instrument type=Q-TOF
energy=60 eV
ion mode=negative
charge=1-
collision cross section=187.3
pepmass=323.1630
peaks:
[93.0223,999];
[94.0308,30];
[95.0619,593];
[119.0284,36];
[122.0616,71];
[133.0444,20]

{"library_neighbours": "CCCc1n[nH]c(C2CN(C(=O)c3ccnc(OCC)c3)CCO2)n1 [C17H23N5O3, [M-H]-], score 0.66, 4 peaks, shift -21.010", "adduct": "[M-H]-", "formula": "C17H20N6O", "fragments": "122.0616 C7H8NO-; 95.0619 C5H7N2-; 94.0308 C5H4NO-", "groups": "pyridine, pyrazole", "smiles": "CCOc1cc(CNc2cncc(-n3nc(C)cc3C)n2)ccn1"}
